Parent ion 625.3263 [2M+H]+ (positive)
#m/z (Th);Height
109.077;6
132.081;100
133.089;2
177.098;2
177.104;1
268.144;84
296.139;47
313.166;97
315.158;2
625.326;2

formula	C17H20N4O2
precursor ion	C34H41N8O4+
rdbe	10
smiles	Cc1n[nH]c(C)c1CC(=O)N1CCc2ccccc2C1C(N)=O
instrument	Bruker timsTOF Pro 2
collision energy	stepped 20/40/60 eV
ccs	250.1
